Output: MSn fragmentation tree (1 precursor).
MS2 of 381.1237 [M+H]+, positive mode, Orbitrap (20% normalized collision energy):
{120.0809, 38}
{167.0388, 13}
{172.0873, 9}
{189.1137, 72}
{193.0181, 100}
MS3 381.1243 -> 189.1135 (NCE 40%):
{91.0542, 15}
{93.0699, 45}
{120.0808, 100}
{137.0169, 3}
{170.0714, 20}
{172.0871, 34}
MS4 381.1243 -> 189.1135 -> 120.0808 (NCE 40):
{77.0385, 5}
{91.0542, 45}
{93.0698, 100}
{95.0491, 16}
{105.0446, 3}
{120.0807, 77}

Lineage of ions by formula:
C17H17N8OS+ -(C7H4N4OS)-> C10H13N4+ -(C2H3N3)-> C8H10N+
{"formula": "C17H16N8OS", "smiles": "O=C(NCc1ccccc1Cn1cncn1)Nc1cn[nH]c1-c1nccs1"}
